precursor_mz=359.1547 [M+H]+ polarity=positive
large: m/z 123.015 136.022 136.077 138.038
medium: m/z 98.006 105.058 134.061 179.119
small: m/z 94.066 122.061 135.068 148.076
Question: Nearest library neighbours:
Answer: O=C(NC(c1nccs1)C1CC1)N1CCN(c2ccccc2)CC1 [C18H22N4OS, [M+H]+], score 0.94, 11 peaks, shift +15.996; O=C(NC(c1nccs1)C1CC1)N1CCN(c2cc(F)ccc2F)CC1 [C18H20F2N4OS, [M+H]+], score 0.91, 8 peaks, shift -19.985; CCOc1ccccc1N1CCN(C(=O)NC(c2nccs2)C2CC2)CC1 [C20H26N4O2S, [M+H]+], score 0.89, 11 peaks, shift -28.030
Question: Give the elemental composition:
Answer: C18H22N4O2S
Question: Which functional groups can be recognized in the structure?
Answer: phenol; aniline nitrogen; urea; benzene ring; piperazine; thiazole
Question: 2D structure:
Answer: O=C(NC(c1nccs1)C1CC1)N1CCN(c2cccc(O)c2)CC1
Question: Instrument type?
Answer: Bruker timsTOF Pro 2
Question: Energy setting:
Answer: 60 eV
Question: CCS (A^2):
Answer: 190.7
